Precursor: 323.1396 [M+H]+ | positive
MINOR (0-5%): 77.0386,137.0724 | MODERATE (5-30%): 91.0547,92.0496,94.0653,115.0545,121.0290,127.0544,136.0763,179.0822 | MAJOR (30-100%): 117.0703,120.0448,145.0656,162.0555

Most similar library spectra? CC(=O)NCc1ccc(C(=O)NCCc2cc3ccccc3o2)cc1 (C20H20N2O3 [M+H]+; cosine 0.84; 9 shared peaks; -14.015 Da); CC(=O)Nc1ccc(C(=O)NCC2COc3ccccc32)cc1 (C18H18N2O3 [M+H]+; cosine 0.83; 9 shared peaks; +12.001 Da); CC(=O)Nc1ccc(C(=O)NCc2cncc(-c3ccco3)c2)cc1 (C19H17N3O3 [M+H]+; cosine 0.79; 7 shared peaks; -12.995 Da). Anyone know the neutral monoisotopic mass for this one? 322.1317. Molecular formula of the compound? C19H18N2O3. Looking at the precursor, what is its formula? C19H19N2O3+. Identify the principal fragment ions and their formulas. 162.0555 C9H8NO2+; 145.0656 C10H9O+; 136.0763 C8H10NO+; 127.0544 C10H7+; 120.0448 C7H6NO+; 117.0703 C9H9+; 115.0545 C9H7+; 94.0653 C6H8N+. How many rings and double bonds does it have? 12. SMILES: c1(NC(C)=O)ccc(C(=O)NCCc2cc3ccccc3o2)cc1. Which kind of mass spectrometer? Bruker timsTOF Pro 2. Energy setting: 40 eV. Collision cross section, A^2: 181.5.
